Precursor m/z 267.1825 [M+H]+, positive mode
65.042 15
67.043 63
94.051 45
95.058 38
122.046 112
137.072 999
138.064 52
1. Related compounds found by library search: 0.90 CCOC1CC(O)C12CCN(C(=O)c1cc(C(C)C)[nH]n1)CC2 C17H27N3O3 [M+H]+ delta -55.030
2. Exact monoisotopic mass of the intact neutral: 266.1743
3. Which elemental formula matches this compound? C13H22N4O2
4. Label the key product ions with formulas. 122.046 C6H6N2O+, 94.051 C5H6N2+
5. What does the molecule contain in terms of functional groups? amide; pyrazole
6. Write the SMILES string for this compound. CCn1nc(C(C)C)cc1C(=O)N(C)CC(=O)NC
7. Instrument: Bruker timsTOF Pro 2
8. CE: 60 eV
9. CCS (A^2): 163.7
